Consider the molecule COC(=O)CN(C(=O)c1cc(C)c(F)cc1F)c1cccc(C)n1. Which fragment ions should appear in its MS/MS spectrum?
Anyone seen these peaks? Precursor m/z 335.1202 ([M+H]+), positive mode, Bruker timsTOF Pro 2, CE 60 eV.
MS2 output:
77.038 = 3.0 = C6H5+
101.020 = 18.3
107.030 = 13.4 = C7H4F+
127.036 = 100.0 = C7H5F2+
155.031 = 69.2 = C8H5F2O+
168.063 = 2.9 = C9H8F2N+
